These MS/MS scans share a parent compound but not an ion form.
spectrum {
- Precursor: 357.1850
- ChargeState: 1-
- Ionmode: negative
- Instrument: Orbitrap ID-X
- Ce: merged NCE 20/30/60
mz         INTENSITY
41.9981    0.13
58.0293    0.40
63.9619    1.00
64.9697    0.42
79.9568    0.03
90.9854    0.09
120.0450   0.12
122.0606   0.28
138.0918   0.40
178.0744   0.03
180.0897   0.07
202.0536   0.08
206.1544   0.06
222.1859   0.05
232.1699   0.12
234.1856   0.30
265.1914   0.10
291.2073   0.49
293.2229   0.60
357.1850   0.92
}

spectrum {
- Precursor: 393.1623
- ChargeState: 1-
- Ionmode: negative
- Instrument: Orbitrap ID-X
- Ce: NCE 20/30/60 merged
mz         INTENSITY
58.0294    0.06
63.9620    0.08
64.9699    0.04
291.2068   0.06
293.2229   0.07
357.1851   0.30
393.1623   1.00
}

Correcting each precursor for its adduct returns 358.1923 from 357.1850 as [M-H]-; 358.1929 from 393.1623 as [M+Cl]-.
Which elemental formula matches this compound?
C17H30N2O4S
Major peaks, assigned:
from the [M+Cl]- precursor, 357.1851 C17H29N2O4S-, 293.2229 C17H29N2O2-, 291.2068 C17H27N2O2-, 63.9620 O2S-, 58.0294 C2H4NO-
Connectivity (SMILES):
CC(=O)N1CC2(C1)C(C(=O)NC(C)(C)CC(C)(C)C)CCS2(=O)=O
